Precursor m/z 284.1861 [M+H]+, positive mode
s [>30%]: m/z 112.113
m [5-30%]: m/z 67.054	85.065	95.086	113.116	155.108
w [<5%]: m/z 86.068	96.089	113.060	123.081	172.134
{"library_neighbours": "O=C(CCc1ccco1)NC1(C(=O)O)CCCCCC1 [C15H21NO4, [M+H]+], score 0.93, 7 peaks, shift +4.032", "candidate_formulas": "C8H25N7O2S (-0.8 ppm), C15H25NO4 (+1.6 ppm), C13H27F2NOS (+2.4 ppm), C10H26ClN5O2 (+4.7 ppm); 11 CHNOPSFCl formulas within 10 ppm", "formula": "C15H25NO4", "fragments": "112.113 C7H14N+, 95.086 C7H11+, 85.065 C5H9O+", "smiles": "COC(=O)C1(NC(=O)C2CCOCC2)CCCCCC1", "instrument": "Bruker timsTOF Pro 2", "collision_energy": "40 eV", "ccs": "164.8"}
